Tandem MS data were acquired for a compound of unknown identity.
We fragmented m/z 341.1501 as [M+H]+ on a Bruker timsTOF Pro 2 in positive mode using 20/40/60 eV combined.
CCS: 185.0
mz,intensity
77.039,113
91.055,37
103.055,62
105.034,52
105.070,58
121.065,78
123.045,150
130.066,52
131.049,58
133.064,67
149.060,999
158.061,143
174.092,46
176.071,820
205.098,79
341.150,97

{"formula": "C19H20N2O4", "smiles": "O=C(NCc1ccc2c(c1)OCCO2)N1CCc2ccc(O)cc2C1"}
